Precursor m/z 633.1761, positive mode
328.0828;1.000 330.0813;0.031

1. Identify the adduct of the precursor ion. [2M+Na]+
2. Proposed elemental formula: C15H16ClN3O2
3. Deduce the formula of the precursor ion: C30H32Cl2N6NaO4+
4. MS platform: Bruker timsTOF Pro 2
5. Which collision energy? 20 eV
6. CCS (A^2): 267.0
